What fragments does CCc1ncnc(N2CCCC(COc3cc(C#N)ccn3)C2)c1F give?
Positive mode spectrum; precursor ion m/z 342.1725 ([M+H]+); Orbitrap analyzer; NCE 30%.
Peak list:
strong (>30%): 168.0930 [C8H11FN3+] 222.1402 [C12H17FN3+]
medium (5-30%): 154.0772 [C7H9FN3+] 342.1722 [C18H21FN5O+]
weak (<5%): 81.0696 [C6H9+]
